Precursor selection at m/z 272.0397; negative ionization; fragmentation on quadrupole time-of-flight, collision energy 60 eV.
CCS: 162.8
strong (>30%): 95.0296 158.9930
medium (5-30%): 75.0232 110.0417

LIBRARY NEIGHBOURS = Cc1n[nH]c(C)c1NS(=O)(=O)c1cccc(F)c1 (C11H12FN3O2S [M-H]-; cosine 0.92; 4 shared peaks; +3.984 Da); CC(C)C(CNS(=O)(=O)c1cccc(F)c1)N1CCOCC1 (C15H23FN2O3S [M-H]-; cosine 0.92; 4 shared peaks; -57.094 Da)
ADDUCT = [M-H]-
NEUTRAL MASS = 273.0471
FORMULA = C11H12FNO4S
FRAGMENTS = 158.9930 C6H4FO2S-, 95.0296 C6H4F-, 75.0232 C6H3-
SMILES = O=C(O)C1CCN(S(=O)(=O)c2cccc(F)c2)C1
NAME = 1-(3-fluorobenzenesulfonyl)pyrrolidine-3-carboxylic acid
